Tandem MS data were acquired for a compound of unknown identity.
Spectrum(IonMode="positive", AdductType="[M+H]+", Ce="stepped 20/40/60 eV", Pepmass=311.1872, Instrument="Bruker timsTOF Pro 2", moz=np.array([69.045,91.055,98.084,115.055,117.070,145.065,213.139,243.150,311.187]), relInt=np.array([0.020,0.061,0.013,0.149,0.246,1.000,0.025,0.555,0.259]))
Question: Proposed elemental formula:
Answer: C18H22N4O
Question: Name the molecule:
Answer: 4-(2,3-dihydro-1H-indene-5-carbonyl)-2-(1H-imidazol-2-yl)-1-methylpiperazine
Question: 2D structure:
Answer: CN1CCN(C(=O)c2ccc3c(c2)CCC3)CC1c1ncc[nH]1
